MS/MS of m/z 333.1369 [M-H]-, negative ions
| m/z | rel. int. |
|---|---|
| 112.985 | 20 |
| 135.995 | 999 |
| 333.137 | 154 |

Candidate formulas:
C12H24F2O8 (+0.8 ppm), C18H23ClN2O2 (-1.9 ppm), C12H23F4N2O2P (+2.5 ppm), C10H25Cl2FN6O (-2.7 ppm), C13H25F3O4S (+4.8 ppm); 29 CHNOPSFCl formulas within 5 ppm
Which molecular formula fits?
C18H23ClN2O2
Calculated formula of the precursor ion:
C18H22ClN2O2-
Major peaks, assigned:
135.995 C7H3ClN-
Give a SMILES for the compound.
CCC(CC)C1CC(NC(=O)c2ccc(C#N)c(Cl)c2)CCO1
MS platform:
Orbitrap ID-X
Collision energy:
NCE 30%
